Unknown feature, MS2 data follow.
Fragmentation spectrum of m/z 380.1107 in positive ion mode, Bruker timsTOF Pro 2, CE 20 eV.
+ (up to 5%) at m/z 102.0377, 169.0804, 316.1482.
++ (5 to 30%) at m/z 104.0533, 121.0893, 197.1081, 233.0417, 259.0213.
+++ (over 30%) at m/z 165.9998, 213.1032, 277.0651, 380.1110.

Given [M+H]+, one obtains M = 380.1107 - 1.0073 = 379.1034 Da.
Mass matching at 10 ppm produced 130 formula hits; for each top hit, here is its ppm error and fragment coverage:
C12H22ClF3N3O3P -1.4 ppm, 81%
C9H23ClFN7O2S2 +1.9 ppm, 96%
C15H15F2N7OS +1.9 ppm, 99%
C17H21N3O3S2 +2.6 ppm, 100%
Coverage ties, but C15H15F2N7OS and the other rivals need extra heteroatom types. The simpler C17H21N3O3S2 is right (+2.6 ppm; RDBE 9).
Main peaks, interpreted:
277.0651 C13H13N2O3S+, loss of C4H9NS
213.1032 C13H13N2O+, loss of C4H9NO2S2
197.1081 C13H13N2+, loss of C4H9NO3S2
165.9998 C4H8NO2S2+, loss of C13H14N2O
121.0893 C8H11N+, loss of C9H11N2O3S2
104.0533 C4H10NS+, loss of C13H12N2O3S
102.0377 C4H8NS+, loss of C13H14N2O3S
Fragments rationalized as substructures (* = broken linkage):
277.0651 *S(=O)(=O)c1c[nH]c(C(=O)Nc2cc(C)ccc2C)c1
213.1032 *c1c[nH]c(C(=O)Nc2cc(C)ccc2C)c1
165.9998 *S(=O)(=O)N1CCSCC1
121.0893 *Nc1cc(C)ccc1C
The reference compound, C1CN(S(=O)(=O)c2c[nH]c(C(=O)Nc3cc(C)ccc3C)c2)CCS1, has the formula C17H21N3O3S2.
